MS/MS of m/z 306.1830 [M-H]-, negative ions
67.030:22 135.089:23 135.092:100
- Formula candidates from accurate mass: C13H26FN3O4 (-1.5 ppm), C16H25N3O3 (+2.2 ppm), C14H27F2N3S (+2.9 ppm), C16H28ClF2N (+8.0 ppm); 14 CHNOPSFCl formulas within 10 ppm
- Formula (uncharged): C16H25N3O3
- Structure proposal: CCC(CC)(CNC(=O)c1ccn(C2CCCC2)n1)C(=O)O
- Known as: 2-{[(1-cyclopentyl-1H-pyrazol-3-yl)formamido]methyl}-2-ethylbutanoic acid
- Instrument: Bruker timsTOF Pro 2
- Which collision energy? 60 eV
- Collision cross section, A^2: 181.4
